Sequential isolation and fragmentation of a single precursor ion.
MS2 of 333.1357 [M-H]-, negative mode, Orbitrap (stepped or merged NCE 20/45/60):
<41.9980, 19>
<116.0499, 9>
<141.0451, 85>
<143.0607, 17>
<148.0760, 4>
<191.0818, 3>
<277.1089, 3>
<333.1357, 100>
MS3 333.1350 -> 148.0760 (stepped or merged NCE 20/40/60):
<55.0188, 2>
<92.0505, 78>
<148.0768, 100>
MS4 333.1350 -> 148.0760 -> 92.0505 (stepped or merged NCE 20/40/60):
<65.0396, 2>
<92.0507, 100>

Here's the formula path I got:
C19H17N4O2- -(C10H7N3O)-> C9H10NO- -(C3H4O)-> C6H6N-
Question: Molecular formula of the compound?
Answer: C19H18N4O2
Question: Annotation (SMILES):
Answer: CCC(=O)Nc1ccc(C(=O)NN=Cc2c[nH]c3ccccc23)cc1
Question: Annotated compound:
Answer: N-(4-{[2-(1H-indol-3-ylmethylene)hydrazino]carbonyl}phenyl)propanamide
